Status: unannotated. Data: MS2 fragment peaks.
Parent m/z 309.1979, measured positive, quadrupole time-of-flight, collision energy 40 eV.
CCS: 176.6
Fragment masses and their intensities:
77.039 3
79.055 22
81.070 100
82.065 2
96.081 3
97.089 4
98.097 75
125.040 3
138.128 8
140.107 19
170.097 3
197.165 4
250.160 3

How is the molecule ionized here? [M+H]+
Precursor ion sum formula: C17H26FN2O2+
Write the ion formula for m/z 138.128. C9H16N+
Signature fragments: 77.039 = phenyl
What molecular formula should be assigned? C17H25FN2O2
Annotated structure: N(CC(C)Oc1cccc(F)c1)C1CCC(NC(C)=O)CC1
